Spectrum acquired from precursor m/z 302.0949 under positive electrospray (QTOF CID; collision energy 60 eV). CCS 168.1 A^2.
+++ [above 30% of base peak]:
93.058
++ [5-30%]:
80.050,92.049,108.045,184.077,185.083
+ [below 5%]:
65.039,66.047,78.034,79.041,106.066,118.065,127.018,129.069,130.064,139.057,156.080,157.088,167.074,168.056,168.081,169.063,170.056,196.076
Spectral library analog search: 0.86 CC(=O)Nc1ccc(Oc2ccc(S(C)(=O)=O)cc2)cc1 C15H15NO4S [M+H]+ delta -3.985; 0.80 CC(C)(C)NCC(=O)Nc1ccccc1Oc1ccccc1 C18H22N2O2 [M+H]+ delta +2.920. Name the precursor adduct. [M+H]+. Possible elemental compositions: C17H16ClNO2 (+2.2 ppm), C11H11N9S (+6.0 ppm), C8H9F2N9O2 (+9.6 ppm); 45 CHNOPSFCl formulas within 10 ppm. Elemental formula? C17H16ClNO2. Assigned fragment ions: 185.083 C12H11NO+; 184.077 C12H10NO+; 168.081 C12H10N+; 156.080 C11H10N+; 108.045 C6H6NO+; 93.058 C6H7N+; 92.049 C6H6N+; 80.050 C5H6N+. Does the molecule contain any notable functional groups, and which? amide, benzene ring, aryl chloride. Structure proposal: O=C(Nc1ccccc1Oc1ccccc1Cl)C1CCC1.
